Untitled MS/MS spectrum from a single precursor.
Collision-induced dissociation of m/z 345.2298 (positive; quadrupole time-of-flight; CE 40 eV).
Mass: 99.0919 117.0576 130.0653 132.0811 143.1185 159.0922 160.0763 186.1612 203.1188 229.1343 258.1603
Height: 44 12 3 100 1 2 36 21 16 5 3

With [M+H]+ as the ion type, we get M = 345.2298 - 1.0073 = 344.2225.
Mass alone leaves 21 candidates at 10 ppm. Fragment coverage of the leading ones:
C12H28N10S +1.8 ppm, 64%
C19H28N4O2 +3.8 ppm, 92%
C24H28N2 -7.9 ppm, 66%
C12H25FN10O +8.3 ppm, 68%
Of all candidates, C19H28N4O2 explains the product ions best (+3.8 ppm, RDBE 8).
Fragments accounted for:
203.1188 C12H15N2O+, loss of C7H14N2O
186.1612 C9H20N3O+, loss of C10H9NO
160.0763 C10H10NO+, loss of C9H19N3O
132.0811 C9H10N+, loss of C10H19N3O2
99.0919 C5H11N2+, loss of C14H18N2O2
Proposed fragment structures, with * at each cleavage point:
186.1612 *N1CCN(CC(=O)NC(C)C)CC1
160.0763 *C(=O)C1CCCc2cccnc21
132.0811 *C1CCCc2cccnc21
99.0919 *CN1CCN(*)CC1
Here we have N-(propan-2-yl)-2-[4-(5,6,7,8-tetrahydroquinoline-8-carbonyl)piperazin-1-yl]acetamide, C19H28N4O2, whose SMILES is CC(C)NC(=O)CN1CCN(C(=O)C2CCCc3cccnc32)CC1.
Other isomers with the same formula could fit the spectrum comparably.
